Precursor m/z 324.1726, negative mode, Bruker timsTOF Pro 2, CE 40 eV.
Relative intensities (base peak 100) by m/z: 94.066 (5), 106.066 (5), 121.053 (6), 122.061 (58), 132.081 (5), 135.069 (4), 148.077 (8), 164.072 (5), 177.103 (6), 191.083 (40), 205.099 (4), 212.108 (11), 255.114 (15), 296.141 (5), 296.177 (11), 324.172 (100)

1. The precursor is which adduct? [M-H]-
2. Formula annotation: C19H23N3O2
3. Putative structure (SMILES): CCc1cc(C(=O)N2CCN(c3cccc(C)c3)CC2)cc(=O)[nH]1
